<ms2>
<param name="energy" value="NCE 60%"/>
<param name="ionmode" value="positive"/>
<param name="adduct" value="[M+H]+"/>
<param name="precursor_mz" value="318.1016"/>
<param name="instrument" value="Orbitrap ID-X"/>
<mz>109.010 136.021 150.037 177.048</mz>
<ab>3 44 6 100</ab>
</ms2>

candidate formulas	C14H15N5O2S (-1.0 ppm), C14H21ClNO3P (-1.4 ppm), C15H21Cl2NO2 (-1.9 ppm), C9H15F4N5OS (+3.1 ppm), C16H16ClN3O2 (+3.8 ppm); 27 CHNOPSFCl formulas within 5 ppm
formula	C14H15N5O2S
fragments	177.048 C9H9N2S+; 136.021 C7H6NS+
groups	amide; benzene ring; thiazole
smiles	Cc1noc(CNC(=O)CN(C)c2nc3ccccc3s2)n1
